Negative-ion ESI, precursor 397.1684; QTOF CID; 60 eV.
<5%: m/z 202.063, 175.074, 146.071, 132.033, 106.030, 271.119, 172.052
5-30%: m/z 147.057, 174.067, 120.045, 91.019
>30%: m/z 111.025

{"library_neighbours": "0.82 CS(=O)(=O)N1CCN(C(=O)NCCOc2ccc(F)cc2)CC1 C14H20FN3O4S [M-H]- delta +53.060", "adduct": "[M-H]-", "neutral_mass": "398.1754", "formula": "C21H23FN4O3", "smiles": "Cc1nc2cc(=O)[nH]n2c(C)c1CC(=O)N1CCC(Oc2ccc(F)cc2)CC1"}
